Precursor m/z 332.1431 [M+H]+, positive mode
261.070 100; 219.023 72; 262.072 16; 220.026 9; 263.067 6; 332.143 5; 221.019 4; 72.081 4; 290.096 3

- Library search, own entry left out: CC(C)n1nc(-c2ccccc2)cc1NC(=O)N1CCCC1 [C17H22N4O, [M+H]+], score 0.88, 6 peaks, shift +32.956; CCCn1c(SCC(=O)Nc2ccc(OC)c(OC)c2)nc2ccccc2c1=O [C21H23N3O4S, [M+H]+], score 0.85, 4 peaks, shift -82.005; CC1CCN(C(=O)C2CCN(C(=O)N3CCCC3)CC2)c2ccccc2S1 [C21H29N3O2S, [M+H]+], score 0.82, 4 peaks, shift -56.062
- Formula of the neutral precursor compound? C17H21N3O2S
- Report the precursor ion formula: C17H22N3O2S+
- Can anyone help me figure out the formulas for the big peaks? 261.070 C13H13N2O2S+, 219.023 C10H7N2O2S+, 72.081 C4H10N+
- Determine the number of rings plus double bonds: 9
- Connectivity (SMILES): CC(C)n1c(SCC(=O)N2CCCC2)nc2ccccc2c1=O
- Instrument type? Bruker timsTOF Pro 2
- CE: 20 eV
- Collision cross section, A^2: 178.3
